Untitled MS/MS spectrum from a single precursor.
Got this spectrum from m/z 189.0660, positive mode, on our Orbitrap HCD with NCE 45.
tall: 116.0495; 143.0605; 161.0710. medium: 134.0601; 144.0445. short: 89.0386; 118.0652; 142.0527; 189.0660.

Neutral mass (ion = [M+H]+): 189.0660 - 1.0073 = 188.0587 Da.
Even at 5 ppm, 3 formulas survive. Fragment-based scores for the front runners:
C10H8N2O2 +0.8 ppm, 100%
C7H12ClF3 +4.0 ppm, 0%
C5H11F3N2S -4.2 ppm, 0%
Result: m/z 161.0710 explained (C9H9N2O+, C10H8N2O2); not explained (C7H12ClF3).
Record: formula C10H8N2O2; mass accuracy +0.8 ppm; RDBE 8; chosen by fragment support.
Top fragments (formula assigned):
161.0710 C9H9N2O+, loss of carbon monoxide (CO)
144.0445 C9H6NO+, loss of CH3NO
143.0605 C9H7N2+, loss of formic acid (or H2O + CO) (CH2O2)
The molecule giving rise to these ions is Nc1c(C(=O)O)ncc2ccccc12 (C10H8N2O2).
